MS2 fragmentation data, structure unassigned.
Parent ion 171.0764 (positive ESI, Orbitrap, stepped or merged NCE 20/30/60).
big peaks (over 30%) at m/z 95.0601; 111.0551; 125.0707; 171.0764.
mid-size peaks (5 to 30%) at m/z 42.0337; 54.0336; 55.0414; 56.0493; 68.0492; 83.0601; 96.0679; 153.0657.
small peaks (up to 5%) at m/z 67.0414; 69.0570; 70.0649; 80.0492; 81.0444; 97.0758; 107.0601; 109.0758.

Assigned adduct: [M+H]+. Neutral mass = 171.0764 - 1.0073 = 170.0691 Da.
The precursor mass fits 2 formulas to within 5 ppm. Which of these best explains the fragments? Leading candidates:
C7H10N2O3 -0.1 ppm, 100%
C5H12F2N2S +1.2 ppm, 14%
Evidence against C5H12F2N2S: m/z 125.0707 is matched only by C6H9N2O+ from C7H10N2O3.
In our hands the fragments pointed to C7H10N2O3: -0.1 ppm, RDBE 4.
Fragment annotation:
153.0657 C7H9N2O2+, loss of water (H2O)
125.0707 C6H9N2O+, loss of formic acid (or H2O + CO) (CH2O2)
111.0551 C5H7N2O+, loss of C2H4O2
109.0758 C6H9N2+, loss of CH2O3
97.0758 C5H9N2+, loss of C2H2O3
96.0679 C5H8N2+, loss of C2H3O3
95.0601 C5H7N2+, loss of C2H4O3
83.0601 C4H7N2+, loss of C3H4O3
80.0492 C5H6N+, loss of C2H5NO3
Bond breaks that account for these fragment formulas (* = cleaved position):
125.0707 *C(O)Cc1cnn(C)c1
111.0551 *C(O)Cc1cnn(*)c1
109.0758 *C(*)Cc1cnn(C)c1
97.0758 *Cc1cnn(C)c1
Verdict: 2-hydroxy-3-(1-methyl-1H-pyrazol-4-yl)propanoic acid, formula C7H10N2O3, SMILES Cn1cc(CC(O)C(=O)O)cn1.
